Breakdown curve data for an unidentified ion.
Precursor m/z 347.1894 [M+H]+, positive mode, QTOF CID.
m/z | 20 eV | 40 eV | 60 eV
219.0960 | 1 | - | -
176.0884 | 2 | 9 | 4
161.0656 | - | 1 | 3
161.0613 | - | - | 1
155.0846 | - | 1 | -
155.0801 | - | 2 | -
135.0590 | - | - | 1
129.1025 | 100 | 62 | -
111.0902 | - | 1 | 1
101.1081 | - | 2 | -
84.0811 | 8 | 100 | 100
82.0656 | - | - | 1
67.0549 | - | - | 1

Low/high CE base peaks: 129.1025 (C6H13N2O+) / 84.0811 (C5H10N+).
Fragments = 129.1025 C6H13N2O+; 84.0811 C5H10N+
Formula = C18H23FN4O2
Name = 3-[2-(6-fluoro-1-methyl-1H-indol-3-yl)ethyl]-1-(2-oxoazepan-3-yl)urea
Smiles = Cn1cc(CCNC(=O)NC2CCCCNC2=O)c2ccc(F)cc21
